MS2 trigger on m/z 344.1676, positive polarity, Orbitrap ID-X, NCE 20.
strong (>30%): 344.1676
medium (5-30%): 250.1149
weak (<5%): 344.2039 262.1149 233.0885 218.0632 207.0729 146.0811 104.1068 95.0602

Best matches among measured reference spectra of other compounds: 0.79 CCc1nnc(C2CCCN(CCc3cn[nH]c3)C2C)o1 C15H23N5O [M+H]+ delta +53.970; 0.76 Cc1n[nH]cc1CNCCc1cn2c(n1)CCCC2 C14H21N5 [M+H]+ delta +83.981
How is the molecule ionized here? [M+H]+
What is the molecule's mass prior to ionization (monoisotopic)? 343.1609
Which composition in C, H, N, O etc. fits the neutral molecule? C18H19F2N5
Proposed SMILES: Cc1cn[nH]c1CNC1CCc2nc(-c3ccc(F)cc3F)cn2C1
